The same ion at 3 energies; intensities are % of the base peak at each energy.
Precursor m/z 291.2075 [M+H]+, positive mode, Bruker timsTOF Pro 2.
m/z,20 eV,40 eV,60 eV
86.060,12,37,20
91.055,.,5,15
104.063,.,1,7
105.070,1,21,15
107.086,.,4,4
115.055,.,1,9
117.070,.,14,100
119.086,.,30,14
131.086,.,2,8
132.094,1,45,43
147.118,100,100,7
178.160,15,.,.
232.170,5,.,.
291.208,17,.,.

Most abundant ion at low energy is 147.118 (C11H15+); at high energy it is 117.070 (C9H9+).
FRAGMENTS	178.160 C12H20N+; 147.118 C11H15+; 132.094 C10H12+; 119.086 C9H11+; 117.070 C9H9+; 105.070 C8H9+; 91.055 C7H7+; 86.060 C4H8NO+
FORMULA	C17H26N2O2
SMILES	CN(Cc1ccc(C(C)(C)C)cc1)C(=O)C1COCCN1
